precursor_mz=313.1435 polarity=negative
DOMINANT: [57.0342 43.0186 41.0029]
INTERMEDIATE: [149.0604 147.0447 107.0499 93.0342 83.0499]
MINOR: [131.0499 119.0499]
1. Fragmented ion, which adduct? [M-H]-
2. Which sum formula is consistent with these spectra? C19H22O4
3. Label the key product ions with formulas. 149.0604 C9H9O2-; 147.0447 C9H7O2-; 107.0499 C7H7O-; 93.0342 C6H5O-; 83.0499 C5H7O-; 57.0342 C3H5O-; 43.0186 C2H3O-; 41.0029 C2HO-
4. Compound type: Diarylheptanoids / Linear diarylheptanoids
5. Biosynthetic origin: Shikimates and Phenylpropanoids > Diarylheptanoids
6. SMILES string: O=C(CCc1ccc(O)cc1)CC(O)CCc1ccc(O)cc1
7. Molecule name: Platyphyllonol
8. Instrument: Orbitrap ID-X
9. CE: NCE 60
